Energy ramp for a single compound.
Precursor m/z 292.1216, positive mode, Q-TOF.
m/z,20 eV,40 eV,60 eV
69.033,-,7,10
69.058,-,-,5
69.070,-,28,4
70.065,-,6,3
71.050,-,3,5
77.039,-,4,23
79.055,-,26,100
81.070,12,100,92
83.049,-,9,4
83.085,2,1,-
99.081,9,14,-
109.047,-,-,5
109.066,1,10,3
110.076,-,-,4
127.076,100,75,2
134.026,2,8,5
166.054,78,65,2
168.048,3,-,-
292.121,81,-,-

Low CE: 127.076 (C7H11O2+) most intense. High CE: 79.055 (C6H7+) most intense.
1. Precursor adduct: [M+H]+
2. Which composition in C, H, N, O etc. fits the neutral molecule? C12H21NO5S
3. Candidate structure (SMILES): COC1CS(=O)(=O)CC1NC(=O)C1CCOC(C)C1
4. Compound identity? N-(4-methoxy-1,1-dioxo-1lambda6-thiolan-3-yl)-2-methyloxane-4-carboxamide
